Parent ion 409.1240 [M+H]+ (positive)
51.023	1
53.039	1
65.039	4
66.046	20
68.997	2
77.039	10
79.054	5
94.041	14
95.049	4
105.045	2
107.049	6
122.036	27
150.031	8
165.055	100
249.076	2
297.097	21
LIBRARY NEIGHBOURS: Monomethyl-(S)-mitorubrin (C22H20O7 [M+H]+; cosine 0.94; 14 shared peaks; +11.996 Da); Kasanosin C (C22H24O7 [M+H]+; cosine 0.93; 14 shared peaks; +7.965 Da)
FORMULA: C18H20N2O9
FRAGMENTS: 297.097 C14H17O7+, 165.055 C9H9O3+, 122.036 C7H6O2+, 94.041 C6H6O+, 77.039 C6H5+
DIAGNOSTIC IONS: 77.039 = phenyl
CLASS: Nucleosides, nucleotides, and analogues / Pyrimidine nucleosides
NP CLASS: Carbohydrates / Nucleosides / Pyrimidine nucleos(t)ides
SMILES: COc1cc(O)cc(C)c1C(=O)OC1C(O)C(CO)OC1n1ccc(=O)[nH]c1=O
NAME: Kipukasin H
REPORTED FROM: Aspergillus versicolor
INSTRUMENT: Orbitrap ID-X, MSn scans merged into one pseudo-MS2
COLLISION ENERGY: NCE 15/20/40/60 merged
